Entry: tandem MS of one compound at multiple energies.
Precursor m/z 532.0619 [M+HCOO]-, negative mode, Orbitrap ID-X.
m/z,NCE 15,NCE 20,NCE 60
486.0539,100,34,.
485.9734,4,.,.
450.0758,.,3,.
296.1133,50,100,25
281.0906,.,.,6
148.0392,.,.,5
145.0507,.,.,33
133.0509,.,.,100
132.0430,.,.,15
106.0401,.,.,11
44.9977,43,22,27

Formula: C22H19Cl2N5O2S
Smiles: COc1ccc(C(=O)NCCc2nnc3ccc(SCc4ccc(Cl)cc4Cl)nn23)cc1
